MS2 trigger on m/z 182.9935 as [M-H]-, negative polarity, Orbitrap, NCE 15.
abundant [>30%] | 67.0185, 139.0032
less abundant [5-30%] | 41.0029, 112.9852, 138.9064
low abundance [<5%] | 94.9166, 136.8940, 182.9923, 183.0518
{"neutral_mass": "184.0008", "candidate_formulas": "C7H4O6 (-0.1 ppm), C5H6F2O3S (+1.1 ppm), C5H4ClF3N2 (-4.0 ppm), C8H8OS2 (-4.8 ppm)", "formula": "C7H4O6", "fragments": "139.0032 C6H3O4-, 67.0185 C4H3O-", "class": "Pyranones and derivatives", "smiles": "O=c1cc(C(=O)O)oc(C(=O)O)c1", "name": "Chelidonic acid", "reported_from": "Chelidonium majus"}
